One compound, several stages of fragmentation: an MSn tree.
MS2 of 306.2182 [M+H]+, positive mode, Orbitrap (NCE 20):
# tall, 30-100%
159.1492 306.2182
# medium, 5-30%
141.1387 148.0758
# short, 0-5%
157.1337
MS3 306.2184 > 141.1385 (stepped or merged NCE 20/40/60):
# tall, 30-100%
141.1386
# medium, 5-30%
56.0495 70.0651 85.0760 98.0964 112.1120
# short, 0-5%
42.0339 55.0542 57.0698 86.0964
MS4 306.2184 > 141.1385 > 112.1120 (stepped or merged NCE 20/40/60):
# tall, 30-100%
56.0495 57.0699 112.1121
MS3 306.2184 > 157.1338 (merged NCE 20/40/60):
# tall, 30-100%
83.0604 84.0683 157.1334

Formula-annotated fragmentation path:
C17H28N3O2+ -(C9H11NO2)-> C8H17N2+ -(CH3N)-> C7H14N+
C17H28N3O2+ -(C9H11NO)-> C8H17N2O+
- Neutral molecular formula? C17H27N3O2
- Give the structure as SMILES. CC(C)(O)CN1CCN(C(=O)c2cc3c([nH]2)CCCC3)CC1
